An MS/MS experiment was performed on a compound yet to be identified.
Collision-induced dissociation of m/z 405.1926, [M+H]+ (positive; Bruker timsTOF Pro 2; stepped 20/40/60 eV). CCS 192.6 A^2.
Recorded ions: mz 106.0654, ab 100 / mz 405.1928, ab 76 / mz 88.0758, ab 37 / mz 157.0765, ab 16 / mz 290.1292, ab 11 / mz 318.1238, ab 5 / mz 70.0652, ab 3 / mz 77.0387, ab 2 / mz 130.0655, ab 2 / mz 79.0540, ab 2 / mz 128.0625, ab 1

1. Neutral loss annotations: C4H9NO (morpholine) to 318.1238
2. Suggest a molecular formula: C23H24N4O3
3. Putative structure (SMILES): O=C(Cc1ccc(-n2cccn2)cc1)Nc1ccc(CC(=O)N2CCOCC2)cc1
